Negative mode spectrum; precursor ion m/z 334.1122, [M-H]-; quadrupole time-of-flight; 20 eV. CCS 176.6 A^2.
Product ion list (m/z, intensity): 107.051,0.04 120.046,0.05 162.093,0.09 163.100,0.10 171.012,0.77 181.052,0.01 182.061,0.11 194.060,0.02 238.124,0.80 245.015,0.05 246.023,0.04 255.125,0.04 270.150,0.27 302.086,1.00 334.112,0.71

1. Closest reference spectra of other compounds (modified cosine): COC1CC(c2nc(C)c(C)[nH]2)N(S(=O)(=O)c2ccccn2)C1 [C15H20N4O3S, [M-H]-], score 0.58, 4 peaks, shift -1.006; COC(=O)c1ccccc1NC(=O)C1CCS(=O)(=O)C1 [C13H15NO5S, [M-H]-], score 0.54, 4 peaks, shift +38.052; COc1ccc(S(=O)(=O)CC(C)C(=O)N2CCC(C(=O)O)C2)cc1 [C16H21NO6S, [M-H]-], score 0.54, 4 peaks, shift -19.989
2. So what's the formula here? C17H21NO4S
3. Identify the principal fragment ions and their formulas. 302.086 C16H16NO3S-; 171.012 C7H7O3S-; 162.093 C10H12NO-
4. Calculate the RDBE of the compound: 8
5. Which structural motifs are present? phenol, methoxy, aniline nitrogen, sulfonamide, benzene ring
6. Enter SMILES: COc1ccccc1S(=O)(=O)N(CC(C)C)c1cccc(O)c1
7. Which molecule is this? N-(3-hydroxyphenyl)-2-methoxy-N-(2-methylpropyl)benzene-1-sulfonamide
